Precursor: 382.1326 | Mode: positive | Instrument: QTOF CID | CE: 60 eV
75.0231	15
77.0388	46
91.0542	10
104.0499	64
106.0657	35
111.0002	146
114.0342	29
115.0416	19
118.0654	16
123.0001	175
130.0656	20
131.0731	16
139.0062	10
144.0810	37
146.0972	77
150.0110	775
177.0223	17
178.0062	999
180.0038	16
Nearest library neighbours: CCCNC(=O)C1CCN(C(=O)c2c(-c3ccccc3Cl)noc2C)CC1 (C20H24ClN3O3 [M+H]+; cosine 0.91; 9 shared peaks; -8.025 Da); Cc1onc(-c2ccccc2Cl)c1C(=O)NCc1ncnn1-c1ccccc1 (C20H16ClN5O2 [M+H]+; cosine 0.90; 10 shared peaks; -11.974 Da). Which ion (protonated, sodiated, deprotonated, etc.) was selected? [M+H]+. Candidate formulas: C13H22Cl2FN7O (+1.7 ppm), C21H20ClN3O2 (+2.4 ppm), C10H18F2N9O3P (+3.9 ppm), C13H23F4NO5S (+5.3 ppm); 115 CHNOPSFCl formulas within 10 ppm. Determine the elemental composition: C21H20ClN3O2. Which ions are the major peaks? 178.0062 C9H5ClNO+, 150.0110 C8H5ClN+, 111.0002 C6H4Cl+. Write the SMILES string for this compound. Cc1onc(-c2ccccc2Cl)c1C(=O)NC1CCN(c2ccccc2)C1.
